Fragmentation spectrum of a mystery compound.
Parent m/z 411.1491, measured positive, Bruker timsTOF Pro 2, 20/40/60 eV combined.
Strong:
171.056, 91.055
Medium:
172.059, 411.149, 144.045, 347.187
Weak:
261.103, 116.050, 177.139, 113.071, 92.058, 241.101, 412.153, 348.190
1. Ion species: [M+H]+
2. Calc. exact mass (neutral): 410.1413
3. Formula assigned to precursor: C21H23N4O3S+
4. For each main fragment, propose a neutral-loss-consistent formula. 171.056 C10H7N2O+, 91.055 C7H7+
5. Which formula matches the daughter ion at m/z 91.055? C7H7+
6. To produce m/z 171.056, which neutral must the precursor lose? C11H16N2O2S
7. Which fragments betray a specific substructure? 91.055 = benzyl/tropylium
8. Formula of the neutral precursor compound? C21H22N4O3S
9. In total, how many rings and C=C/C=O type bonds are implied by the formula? 13
10. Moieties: amide, sulfonamide, benzene ring, piperazine, pyrazole
11. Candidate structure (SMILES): O=C(c1c[nH]nc1-c1ccccc1)N1CCN(S(=O)(=O)Cc2ccccc2)CC1
